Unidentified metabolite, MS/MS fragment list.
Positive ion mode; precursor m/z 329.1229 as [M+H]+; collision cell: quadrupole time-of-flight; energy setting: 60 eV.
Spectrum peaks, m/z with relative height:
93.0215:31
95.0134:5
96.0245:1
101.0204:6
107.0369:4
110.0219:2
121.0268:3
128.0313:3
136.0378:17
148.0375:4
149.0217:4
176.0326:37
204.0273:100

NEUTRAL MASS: 328.1147
PRECURSOR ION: C14H16F3N4O2+
FRAGMENTS: 204.0273 C8H5F3NO2+; 176.0326 C7H5F3NO+; 148.0375 C6H5F3N+; 101.0204 C2H4F3O+
FORMULA: C14H15F3N4O2
RDBE: 8
GROUPS: amide, pyridine, imidazole, trifluoromethyl
SMILES: O=C(NCCCn1ccnc1)c1ccc(OCC(F)(F)F)nc1
